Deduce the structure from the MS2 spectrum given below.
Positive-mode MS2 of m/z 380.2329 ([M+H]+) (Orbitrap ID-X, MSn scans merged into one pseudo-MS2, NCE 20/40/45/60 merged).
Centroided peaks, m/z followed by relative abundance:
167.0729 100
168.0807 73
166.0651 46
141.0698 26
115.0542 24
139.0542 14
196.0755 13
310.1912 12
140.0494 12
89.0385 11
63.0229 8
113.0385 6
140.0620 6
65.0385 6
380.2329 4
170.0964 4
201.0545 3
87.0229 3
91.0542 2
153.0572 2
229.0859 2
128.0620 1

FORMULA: C23H29N3O2
SMILES: O=C(NCC1CCCN(C(=O)c2c3c(nc4ccccc24)CCC3)C1)C(C)C
